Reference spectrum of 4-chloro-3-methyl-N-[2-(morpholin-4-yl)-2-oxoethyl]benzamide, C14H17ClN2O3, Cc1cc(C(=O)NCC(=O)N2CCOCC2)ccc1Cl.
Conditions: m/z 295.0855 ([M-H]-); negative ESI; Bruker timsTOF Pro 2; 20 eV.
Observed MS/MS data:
> 30 %	208.0170; 226.0281; 295.0861
5–30 %	125.0163; 164.0275; 182.0372
